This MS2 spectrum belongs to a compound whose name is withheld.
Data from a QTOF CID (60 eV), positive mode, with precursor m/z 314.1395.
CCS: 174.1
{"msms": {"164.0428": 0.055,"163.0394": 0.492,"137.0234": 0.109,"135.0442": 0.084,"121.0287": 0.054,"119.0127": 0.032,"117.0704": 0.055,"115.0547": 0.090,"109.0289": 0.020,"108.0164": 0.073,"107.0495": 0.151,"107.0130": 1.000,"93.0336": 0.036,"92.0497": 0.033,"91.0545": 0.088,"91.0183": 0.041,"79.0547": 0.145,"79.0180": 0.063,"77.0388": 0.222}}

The [M+H]+ assignment implies a neutral mass of 314.1395 - 1.0073 = 313.1322 Da.
Formula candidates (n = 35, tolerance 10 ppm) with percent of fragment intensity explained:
C15H20FNO5 -1.0 ppm, 95%
C18H19NO4 +2.6 ppm, 95%
C13H20ClN5O2 +5.3 ppm, 95%
C12H20N5O3P +5.9 ppm, 95%
Equal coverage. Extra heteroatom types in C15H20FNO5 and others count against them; C18H19NO4 stands (+2.6 ppm, RDBE 10).
Assigned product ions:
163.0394 C9H7O3+, loss of C9H13NO
107.0495 C7H7O+, loss of C11H13NO3
107.0130 C6H3O2+, loss of C12H17NO2
79.0547 C6H7+, loss of C12H13NO4
77.0388 C6H5+, loss of C12H15NO4; phenyl
Bond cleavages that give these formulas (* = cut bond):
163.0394 *C(=O)c1cccc2c1OCCO2
79.0547 *c1ccccc1
77.0388 *c1ccccc1
Spectrum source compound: O=C(NCC(O)Cc1ccccc1)c1cccc2c1OCCO2, C18H19NO4.
